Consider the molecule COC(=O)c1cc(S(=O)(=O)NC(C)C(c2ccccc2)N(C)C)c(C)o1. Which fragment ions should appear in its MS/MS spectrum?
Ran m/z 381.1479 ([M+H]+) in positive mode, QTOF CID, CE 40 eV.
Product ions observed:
83.049=32 = C5H7O+
117.058=11 = C8H7N+
117.071=8 = C9H9+
132.081=26 = C9H10N+
133.090=40 = C9H11N+
134.097=22 = C9H12N+
139.040=10 = C7H7O3+
155.035=96
169.066=12
203.002=100 = C7H7O5S+
204.998=5
229.086=91
